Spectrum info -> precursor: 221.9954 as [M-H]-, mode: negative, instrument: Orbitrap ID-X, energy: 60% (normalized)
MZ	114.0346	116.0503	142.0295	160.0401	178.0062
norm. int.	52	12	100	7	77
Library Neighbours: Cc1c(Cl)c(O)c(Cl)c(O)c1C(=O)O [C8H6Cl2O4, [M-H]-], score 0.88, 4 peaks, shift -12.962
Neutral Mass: 223.0036
Formula: C10H6ClNO3
Precursor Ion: C10H5ClNO3-
Neutral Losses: CO2 (carbon dioxide) to 178.0062
Groups: carboxylic acid; benzene ring; pyridine; aryl chloride
Smiles: O=C(O)c1c[nH]c2ccc(Cl)cc2c1=O
